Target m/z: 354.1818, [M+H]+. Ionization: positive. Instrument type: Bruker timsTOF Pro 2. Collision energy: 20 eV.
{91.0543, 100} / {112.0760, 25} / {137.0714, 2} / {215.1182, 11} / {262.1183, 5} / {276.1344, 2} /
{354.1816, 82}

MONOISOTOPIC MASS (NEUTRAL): 353.1739. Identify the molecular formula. C20H23N3O3. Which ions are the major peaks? 262.1183 C13H16N3O3+, 215.1182 C13H15N2O+, 112.0760 C6H10NO+, 91.0543 C7H7+. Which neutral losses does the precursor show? C7H8 (toluene) to 262.1183. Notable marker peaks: 91.0543 = benzyl/tropylium. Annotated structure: CN1C(=O)CCCC1C(=O)NCc1ccnc(OCc2ccccc2)c1. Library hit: N-{[2-(benzyloxy)pyridin-4-yl]methyl}-1-methyl-6-oxopiperidine-2-carboxamide.
